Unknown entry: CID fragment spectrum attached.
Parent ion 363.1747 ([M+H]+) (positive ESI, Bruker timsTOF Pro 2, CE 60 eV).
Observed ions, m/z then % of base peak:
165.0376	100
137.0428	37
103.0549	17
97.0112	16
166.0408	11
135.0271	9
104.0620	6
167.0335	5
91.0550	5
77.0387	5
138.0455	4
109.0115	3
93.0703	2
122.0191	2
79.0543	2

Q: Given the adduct [M+H]+, what is the neutral mass? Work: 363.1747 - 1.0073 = 362.1674 Da.
Accurate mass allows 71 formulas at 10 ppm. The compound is C19H26N2O3S (+2.8 ppm, 8 rings plus double bonds).
Product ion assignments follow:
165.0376 C9H9OS+, loss of C10H18N2O2
137.0428 C8H9S+, loss of C11H18N2O3
135.0271 C8H7S+, loss of C11H20N2O3
97.0112 C5H5S+, loss of C14H22N2O3
77.0387 C6H5+, loss of C13H22N2O3S
Note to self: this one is O=C(c1csc2c1CCCC2)N1CCCC(C(=O)N2CCOCC2)C1, C19H26N2O3S.
